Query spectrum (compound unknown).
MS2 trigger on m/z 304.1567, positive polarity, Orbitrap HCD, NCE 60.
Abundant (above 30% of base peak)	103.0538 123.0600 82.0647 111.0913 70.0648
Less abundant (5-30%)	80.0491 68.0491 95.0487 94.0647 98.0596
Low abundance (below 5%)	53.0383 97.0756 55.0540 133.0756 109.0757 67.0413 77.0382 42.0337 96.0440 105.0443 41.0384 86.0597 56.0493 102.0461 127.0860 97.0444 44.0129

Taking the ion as [M+H]+, the neutral mass is 304.1567 - 1.0073 = 303.1494 Da.
Of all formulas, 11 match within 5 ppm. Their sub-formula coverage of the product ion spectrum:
C15H18FN5O -0.4 ppm, 100%
C17H22ClN3 -2.6 ppm, 76%
C18H17N5 +3.4 ppm, 76%
C14H22FNO5 +4.0 ppm, 62%
C12H19F2N5O2 -4.1 ppm, 100%
No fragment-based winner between C15H18FN5O and C12H19F2N5O2; C15H18FN5O is assigned (-0.4 ppm, RDBE 9).
My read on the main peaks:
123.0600 C8H8F+, loss of C7H11N5O
111.0913 C6H11N2+, loss of C9H8FN3O
103.0538 C8H7+, loss of C7H12FN5O
82.0647 C5H8N+, loss of C10H11FN4O
70.0648 C4H8N+, loss of C11H11FN4O
Compound: c1(F)ccc(C(C)NC(=O)C2CCNc3c2nnn3C)cc1; Formula: C15H18FN5O
This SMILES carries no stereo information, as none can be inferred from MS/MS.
